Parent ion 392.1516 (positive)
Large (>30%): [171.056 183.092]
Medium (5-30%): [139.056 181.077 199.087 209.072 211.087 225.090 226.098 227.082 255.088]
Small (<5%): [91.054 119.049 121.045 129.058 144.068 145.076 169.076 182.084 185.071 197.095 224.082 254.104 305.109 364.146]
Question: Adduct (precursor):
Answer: [M+H]+
Question: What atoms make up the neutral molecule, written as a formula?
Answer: C21H18FN5O2
Question: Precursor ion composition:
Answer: C21H19FN5O2+
Question: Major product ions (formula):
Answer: 254.104 C13H12N5O+, 139.056 C8H8FO+, 119.049 C8H7O+
Question: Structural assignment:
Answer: Cc1c(C(=O)NC(CO)c2ccc(F)cc2)nnn1-c1cccc2cnccc12
Question: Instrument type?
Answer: Orbitrap ID-X
Question: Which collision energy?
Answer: NCE 30%
